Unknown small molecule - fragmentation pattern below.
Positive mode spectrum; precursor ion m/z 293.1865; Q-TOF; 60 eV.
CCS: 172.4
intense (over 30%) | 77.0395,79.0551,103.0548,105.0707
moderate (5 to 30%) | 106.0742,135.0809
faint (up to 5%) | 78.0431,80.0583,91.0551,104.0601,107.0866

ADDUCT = [M+H]+
FORMULA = C16H24N2O3
GROUPS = amide, methoxy, primary amine, benzene ring
SMILES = COc1cc(C)ccc1CNC(=O)C1(CN)CCOCC1
